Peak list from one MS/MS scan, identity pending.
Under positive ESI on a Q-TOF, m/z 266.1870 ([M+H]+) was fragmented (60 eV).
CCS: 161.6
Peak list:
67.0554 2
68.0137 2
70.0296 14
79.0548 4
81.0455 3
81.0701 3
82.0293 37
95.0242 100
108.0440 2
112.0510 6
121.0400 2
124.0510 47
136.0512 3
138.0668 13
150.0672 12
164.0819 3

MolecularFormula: C14H23N3O2
Translate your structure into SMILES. C1(O)CCN(c2nccc(OCC)n2)CC(C)(C)C1
